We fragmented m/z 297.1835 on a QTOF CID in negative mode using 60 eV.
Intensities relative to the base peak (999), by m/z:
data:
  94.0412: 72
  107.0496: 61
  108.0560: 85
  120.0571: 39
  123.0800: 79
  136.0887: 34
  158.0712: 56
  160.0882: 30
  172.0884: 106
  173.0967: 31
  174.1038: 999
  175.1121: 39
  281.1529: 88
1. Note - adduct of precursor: [M-H]-
2. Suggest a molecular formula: C16H22N6
3. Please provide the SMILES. CC(C)c1n[nH]c(C2CN(c3cnccn3)CC2C2CC2)n1
